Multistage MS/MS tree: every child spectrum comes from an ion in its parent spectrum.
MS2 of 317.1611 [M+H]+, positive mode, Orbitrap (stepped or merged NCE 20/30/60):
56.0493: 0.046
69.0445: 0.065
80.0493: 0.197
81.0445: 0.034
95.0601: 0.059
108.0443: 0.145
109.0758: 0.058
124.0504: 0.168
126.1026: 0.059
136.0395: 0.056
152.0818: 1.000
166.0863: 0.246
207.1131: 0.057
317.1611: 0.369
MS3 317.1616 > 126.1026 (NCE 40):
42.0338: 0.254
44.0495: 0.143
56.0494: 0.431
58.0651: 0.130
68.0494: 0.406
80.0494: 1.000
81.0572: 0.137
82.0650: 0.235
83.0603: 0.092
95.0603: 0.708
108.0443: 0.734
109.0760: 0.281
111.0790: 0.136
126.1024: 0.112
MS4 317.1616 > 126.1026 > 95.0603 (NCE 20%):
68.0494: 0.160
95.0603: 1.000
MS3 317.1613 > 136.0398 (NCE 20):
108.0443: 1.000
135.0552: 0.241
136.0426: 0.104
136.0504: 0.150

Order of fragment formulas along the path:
C16H21N4O3+ -(C10H9NO3)-> C6H12N3+ -(CH5N)-> C5H7N2+
C16H21N4O3+ -(C9H15N3O)-> C7H6NO2+
Give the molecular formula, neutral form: C16H20N4O3. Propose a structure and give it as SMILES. CCc1nn(C)cc1NC(=O)Nc1ccc2c(c1)OC(C)(C)O2.
